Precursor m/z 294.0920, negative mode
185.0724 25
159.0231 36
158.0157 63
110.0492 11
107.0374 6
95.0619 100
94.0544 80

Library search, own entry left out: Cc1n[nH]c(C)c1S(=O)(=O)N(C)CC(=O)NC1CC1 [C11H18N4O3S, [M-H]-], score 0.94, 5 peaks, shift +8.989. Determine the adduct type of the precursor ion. [M-H]-. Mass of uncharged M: 295.0991. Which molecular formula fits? C13H17N3O3S. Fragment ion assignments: 159.0231 C5H7N2O2S-, 158.0157 C5H6N2O2S-, 107.0374 C6H5NO-, 95.0619 C5H7N2-, 94.0544 C5H6N2-. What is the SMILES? CCOc1ccccc1NS(=O)(=O)c1c(C)n[nH]c1C. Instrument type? Bruker timsTOF Pro 2. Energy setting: 40 eV. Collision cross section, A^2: 164.5.
